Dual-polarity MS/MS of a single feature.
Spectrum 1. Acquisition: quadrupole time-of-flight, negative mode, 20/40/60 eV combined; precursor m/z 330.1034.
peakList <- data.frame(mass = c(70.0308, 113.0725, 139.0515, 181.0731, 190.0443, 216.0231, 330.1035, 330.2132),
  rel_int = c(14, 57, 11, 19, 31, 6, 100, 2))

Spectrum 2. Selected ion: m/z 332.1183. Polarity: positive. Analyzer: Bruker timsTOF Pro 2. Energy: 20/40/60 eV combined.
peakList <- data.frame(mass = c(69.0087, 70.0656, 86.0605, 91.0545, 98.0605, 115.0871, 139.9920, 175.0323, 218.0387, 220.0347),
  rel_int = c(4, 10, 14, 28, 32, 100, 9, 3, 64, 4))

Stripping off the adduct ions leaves 331.1107 from 330.1034 as [M-H]-, 331.1110 from 332.1183 as [M+H]+.
Assigned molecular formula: C15H17N5O2S. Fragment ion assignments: from the [M+H]+ precursor, 218.0387 C10H8N3OS+, 115.0871 C5H11N2O+, 98.0605 C5H8NO+, 91.0545 C7H7+, 86.0605 C4H8NO+. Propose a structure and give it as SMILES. NC(=O)C1CCN(C(=O)Nc2nnc(Cc3ccccc3)s2)C1.
